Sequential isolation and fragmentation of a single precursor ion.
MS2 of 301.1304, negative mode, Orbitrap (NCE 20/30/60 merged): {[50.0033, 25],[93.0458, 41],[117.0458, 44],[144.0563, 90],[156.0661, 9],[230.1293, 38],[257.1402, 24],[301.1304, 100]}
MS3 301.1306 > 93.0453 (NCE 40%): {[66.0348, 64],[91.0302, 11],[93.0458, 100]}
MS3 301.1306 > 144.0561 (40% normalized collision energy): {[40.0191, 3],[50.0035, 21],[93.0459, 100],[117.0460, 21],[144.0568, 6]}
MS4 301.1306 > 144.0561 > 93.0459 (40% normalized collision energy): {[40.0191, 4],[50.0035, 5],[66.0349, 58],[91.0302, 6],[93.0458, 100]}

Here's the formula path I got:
C15H17N4O3- -(C7H11NO3)-> C8H6N3- -(C3HN)-> C5H5N2-
ADDUCT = [M-H]-
FORMULA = C15H18N4O3
SMILES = CCC(C)C(NC(=O)c1cnn(-c2cccnc2)c1)C(=O)O
